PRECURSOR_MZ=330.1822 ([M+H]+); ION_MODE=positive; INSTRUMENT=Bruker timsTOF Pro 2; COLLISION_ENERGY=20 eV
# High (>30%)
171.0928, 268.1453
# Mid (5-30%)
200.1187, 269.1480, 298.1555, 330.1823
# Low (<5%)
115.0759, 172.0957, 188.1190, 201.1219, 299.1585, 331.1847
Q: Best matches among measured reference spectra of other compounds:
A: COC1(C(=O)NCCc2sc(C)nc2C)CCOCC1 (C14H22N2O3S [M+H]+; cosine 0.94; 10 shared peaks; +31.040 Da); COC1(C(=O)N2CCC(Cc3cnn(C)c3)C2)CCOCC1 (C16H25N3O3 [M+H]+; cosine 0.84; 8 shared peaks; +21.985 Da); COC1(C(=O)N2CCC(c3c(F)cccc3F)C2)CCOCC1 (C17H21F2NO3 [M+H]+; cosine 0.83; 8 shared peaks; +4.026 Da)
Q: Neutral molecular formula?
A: C18H23N3O3
Q: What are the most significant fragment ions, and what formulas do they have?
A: 298.1555 C17H20N3O2+; 268.1453 C16H18N3O+; 200.1187 C12H14N3+; 171.0928 C11H11N2+
Q: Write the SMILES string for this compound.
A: O=C(NCc1cccc(-c2cnn(C)c2)c1)C1(OC)CCOCC1
